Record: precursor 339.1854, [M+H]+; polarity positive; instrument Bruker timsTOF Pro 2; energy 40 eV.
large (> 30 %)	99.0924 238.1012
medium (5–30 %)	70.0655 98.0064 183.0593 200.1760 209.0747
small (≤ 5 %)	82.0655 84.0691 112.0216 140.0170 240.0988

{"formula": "C16H26N4O2S", "fragments": "238.1012 C11H16N3OS+, 209.0747 C10H13N2OS+, 200.1760 C10H22N3O+, 183.0593 C8H11N2OS+, 112.0216 C5H6NS+, 99.0924 C5H11N2+, 98.0064 C4H4NS+, 70.0655 C4H8N+", "smiles": "CCC(C)NC(=O)CN1CCN(C(=O)CCc2cncs2)CC1"}
